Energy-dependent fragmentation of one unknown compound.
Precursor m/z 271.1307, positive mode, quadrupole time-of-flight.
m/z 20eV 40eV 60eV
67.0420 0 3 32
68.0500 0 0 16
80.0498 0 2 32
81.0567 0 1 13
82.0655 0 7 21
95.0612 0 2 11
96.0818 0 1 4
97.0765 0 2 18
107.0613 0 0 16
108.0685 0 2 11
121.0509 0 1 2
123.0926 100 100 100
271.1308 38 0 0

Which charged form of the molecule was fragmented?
[M+H]+
Dominant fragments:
123.0926 C7H11N2+, 108.0685 C6H8N2+, 107.0613 C6H7N2+, 97.0765 C5H9N2+, 95.0612 C5H7N2+, 80.0498 C5H6N+
Identify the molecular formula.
C13H14N6O
State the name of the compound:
2-{5-[1-(3,5-dimethyl-1H-pyrazol-4-yl)ethyl]-1,2,4-oxadiazol-3-yl}pyrazine
Predicted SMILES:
Cc1n[nH]c(C)c1C(C)c1nc(-c2cnccn2)no1
